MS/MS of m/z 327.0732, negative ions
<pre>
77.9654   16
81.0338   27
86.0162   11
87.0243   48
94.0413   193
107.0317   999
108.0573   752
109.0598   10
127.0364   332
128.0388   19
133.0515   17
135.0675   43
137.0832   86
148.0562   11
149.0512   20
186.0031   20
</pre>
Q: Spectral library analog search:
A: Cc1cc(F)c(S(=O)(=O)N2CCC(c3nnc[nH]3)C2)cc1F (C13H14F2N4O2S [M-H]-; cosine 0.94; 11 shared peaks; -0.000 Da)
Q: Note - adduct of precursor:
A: [M-H]-
Q: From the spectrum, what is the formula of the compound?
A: C13H14F2N4O2S
Q: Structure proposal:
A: Cc1cc(S(=O)(=O)N2CCC(c3nnc[nH]3)C2)c(F)cc1F
Q: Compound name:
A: 3-[1-(2,4-difluoro-5-methylbenzenesulfonyl)pyrrolidin-3-yl]-4H-1,2,4-triazole
Q: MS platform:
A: Bruker timsTOF Pro 2
Q: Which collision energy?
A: 60 eV
Q: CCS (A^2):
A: 163.9
